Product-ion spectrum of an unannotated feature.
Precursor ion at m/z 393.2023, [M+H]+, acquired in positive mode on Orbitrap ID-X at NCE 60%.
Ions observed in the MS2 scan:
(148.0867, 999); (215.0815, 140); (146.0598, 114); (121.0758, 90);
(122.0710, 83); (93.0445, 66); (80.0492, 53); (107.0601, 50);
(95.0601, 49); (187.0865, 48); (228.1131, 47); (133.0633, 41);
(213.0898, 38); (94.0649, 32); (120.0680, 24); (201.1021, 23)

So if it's [M+H]+, the molecule itself is 393.2023 - 1.0073 = 392.1950 Da.
43 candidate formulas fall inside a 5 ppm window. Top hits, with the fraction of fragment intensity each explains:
C21H24N6O2 -2.7 ppm, 100%
C12H26FN10O2P -3.0 ppm, 100%
C13H26ClFN10O -3.4 ppm, 94%
Result: C21H24N6O2 (-2.7 ppm, RDBE 13). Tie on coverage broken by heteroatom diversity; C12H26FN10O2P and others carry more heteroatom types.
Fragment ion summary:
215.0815 C12H11N2O2+, loss of C9H14N4
148.0867 C8H10N3+, loss of C13H15N3O2
122.0710 C6H8N3+, loss of C15H17N3O2
121.0758 C7H9N2+, loss of C14H16N4O2
93.0445 C5H5N2+, loss of C16H20N4O2
Cleaved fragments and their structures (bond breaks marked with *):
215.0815 *C(=O)c1cc(-c2cccc(OC)c2)nn1C
148.0867 *C1CN(c2ccc(C)nn2)C1
93.0445 *c1ccc(C)nn1
Structure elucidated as COc1cccc(-c2cc(C(=O)N(C)C3CN(c4ccc(C)nn4)C3)n(C)n2)c1; its formula is C21H24N6O2.
